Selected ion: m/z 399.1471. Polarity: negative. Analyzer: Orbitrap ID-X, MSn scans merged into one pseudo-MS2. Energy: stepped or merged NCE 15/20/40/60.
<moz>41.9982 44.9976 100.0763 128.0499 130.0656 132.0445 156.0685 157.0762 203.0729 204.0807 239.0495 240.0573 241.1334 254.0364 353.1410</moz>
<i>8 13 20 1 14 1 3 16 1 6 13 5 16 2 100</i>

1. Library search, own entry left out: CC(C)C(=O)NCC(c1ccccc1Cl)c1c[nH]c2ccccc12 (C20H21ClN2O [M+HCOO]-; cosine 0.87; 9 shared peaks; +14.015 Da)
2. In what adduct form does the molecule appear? [M+HCOO]-
3. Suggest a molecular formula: C21H23ClN2O
4. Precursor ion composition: C22H24ClN2O3-
5. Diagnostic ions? 41.9982 = cyanate
6. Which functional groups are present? amide, benzene ring, indole, aryl chloride
7. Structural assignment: CC(C)CC(=O)NCC(c1ccccc1Cl)c1c[nH]c2ccccc12
